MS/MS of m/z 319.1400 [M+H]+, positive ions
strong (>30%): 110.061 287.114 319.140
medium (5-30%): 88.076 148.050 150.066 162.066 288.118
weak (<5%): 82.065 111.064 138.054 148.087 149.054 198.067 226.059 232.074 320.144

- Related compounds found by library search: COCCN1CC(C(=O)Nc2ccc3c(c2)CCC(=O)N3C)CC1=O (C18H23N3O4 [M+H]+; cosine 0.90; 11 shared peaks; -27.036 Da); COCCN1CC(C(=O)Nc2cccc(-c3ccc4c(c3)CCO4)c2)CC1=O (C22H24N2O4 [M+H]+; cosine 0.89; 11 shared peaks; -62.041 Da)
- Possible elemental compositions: C15H18N4O4 (-0.3 ppm), C11H22F3N2O3P (+2.2 ppm), C14H23ClN2O4 (-6.0 ppm), C11H14N10O2 (+8.2 ppm), C18H20ClFN2 (+8.9 ppm); 43 CHNOPSFCl formulas within 10 ppm
- Formula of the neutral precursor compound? C15H18N4O4
- Precursor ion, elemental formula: C15H19N4O4+
- Mass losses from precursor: CH4O (methanol) to 287.114
- Give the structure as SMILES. COCCN1CC(C(=O)Nc2ccc3[nH]c(=O)[nH]c3c2)CC1=O
- MS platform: Bruker timsTOF Pro 2
- Collision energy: 20/40/60 eV combined
- Collision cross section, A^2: 181.1
